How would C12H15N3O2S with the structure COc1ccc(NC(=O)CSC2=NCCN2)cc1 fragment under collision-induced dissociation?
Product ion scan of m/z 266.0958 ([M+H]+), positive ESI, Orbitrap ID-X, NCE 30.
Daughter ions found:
143.027 100 = C5H7N2OS+
223.053 55 = C10H11N2O2S+
266.096 9 = C12H16N3O2S+
44.049 6 = C2H6N+
115.032 6 = C4H7N2S+
249.069 5 = C12H13N2O2S+
117.048 5 = C4H9N2S+
164.070 5 = C9H10NO2+
136.075 4 = C8H10NO+
